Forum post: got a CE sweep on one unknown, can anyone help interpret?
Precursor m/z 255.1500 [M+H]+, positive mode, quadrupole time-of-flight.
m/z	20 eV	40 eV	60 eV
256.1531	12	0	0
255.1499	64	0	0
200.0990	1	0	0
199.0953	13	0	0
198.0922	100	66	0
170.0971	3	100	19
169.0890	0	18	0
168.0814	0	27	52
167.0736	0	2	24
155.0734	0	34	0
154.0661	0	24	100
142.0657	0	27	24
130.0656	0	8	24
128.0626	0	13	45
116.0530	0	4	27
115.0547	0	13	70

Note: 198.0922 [C13H12NO+] is the top peak at low CE, replaced by 154.0661 [C11H8N+] once the energy is high.
Q: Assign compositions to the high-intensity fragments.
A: 198.0922 C13H12NO+, 170.0971 C12H12N+, 169.0890 C12H11N+, 168.0814 C12H10N+, 167.0736 C12H9N+, 155.0734 C11H9N+, 154.0661 C11H8N+, 142.0657 C10H8N+
Q: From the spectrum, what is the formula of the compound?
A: C16H18N2O
Q: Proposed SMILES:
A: CCc1nc2ccccc2c(C)c1C(=O)NC1CC1
